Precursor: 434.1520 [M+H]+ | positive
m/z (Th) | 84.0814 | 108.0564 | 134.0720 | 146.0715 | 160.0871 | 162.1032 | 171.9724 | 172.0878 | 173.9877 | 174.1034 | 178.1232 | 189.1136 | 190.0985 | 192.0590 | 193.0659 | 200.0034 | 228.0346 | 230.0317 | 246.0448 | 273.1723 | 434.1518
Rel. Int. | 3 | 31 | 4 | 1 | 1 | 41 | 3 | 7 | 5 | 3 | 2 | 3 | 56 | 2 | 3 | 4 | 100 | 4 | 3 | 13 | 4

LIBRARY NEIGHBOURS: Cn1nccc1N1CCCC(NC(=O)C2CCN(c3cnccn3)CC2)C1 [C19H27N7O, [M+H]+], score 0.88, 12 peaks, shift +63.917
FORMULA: C21H25Cl2N5O
PRECURSOR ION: C21H26Cl2N5O+
FRAGMENTS: 228.0346 C11H12Cl2N+; 173.9877 C7H6Cl2N+; 172.0878 C10H10N3+; 162.1032 C9H12N3+; 108.0564 C5H6N3+
DIAGNOSTIC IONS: 84.0814 = tetrahydropyridinium (piperidine type)
SMILES: O=C(NC1CCCN(c2ccc(Cl)cc2Cl)C1)C1CCN(c2cnccn2)CC1
INSTRUMENT: Bruker timsTOF Pro 2
COLLISION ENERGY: 40 eV
CCS: 203.7
